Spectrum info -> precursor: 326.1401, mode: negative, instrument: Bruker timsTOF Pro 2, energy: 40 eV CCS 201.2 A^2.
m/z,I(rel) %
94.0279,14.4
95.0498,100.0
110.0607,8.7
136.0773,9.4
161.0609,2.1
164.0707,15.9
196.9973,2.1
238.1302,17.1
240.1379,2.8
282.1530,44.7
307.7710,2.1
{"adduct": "[M-H]-", "formula": "C19H21NO4", "fragments": "164.0707 C9H10NO2-, 95.0498 C6H7O-, 94.0279 C5H4NO-", "smiles": "Cc1cc(C(=O)N2CCC(C(=O)O)(c3ccccc3)CC2)oc1C", "name": "1-(4,5-dimethylfuran-2-carbonyl)-4-phenylpiperidine-4-carboxylic acid"}
